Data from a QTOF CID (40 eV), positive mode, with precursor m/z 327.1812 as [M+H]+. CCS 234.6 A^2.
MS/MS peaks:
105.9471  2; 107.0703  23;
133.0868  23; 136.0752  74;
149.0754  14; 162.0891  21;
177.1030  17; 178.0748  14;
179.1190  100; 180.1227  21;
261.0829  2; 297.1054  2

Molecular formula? C18H22N4O2. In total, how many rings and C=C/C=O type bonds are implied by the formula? 10. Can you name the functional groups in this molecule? phenol, aniline nitrogen, urea, benzene ring, pyridine, piperazine. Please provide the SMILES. CC(NC(=O)N1CCN(c2cccc(O)c2)CC1)c1cccnc1. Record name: 4-(3-hydroxyphenyl)-N-[1-(pyridin-3-yl)ethyl]piperazine-1-carboxamide.
